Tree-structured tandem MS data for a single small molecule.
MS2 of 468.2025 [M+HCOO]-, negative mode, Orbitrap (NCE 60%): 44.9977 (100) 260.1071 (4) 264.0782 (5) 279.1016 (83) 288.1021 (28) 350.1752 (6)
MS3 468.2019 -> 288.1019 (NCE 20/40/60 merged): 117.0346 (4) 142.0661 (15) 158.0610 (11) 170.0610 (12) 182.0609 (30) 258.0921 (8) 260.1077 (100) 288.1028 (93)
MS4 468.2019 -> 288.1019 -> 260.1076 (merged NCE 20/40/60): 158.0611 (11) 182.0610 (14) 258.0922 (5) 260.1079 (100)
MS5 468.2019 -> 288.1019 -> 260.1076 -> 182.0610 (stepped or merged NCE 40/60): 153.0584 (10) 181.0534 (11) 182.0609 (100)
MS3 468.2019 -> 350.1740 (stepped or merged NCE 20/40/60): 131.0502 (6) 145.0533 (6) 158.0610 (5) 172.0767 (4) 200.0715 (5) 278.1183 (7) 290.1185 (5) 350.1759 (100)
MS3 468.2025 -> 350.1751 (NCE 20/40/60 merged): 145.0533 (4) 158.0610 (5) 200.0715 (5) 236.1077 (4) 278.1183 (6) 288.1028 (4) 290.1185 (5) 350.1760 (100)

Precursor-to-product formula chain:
C26H30NO7- -(C7H16O5)-> C19H14NO2- -(CO)-> C18H14NO-
C26H30NO7- -(C4H6O4)-> C22H24NO3-
C26H30NO7- -(C4H6O4)-> C22H24NO3-
What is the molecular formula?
C25H29NO5
Which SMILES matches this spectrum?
COCCCNC(=O)C(C)Oc1cc(C)cc2oc(=O)c(Cc3ccccc3)c(C)c12
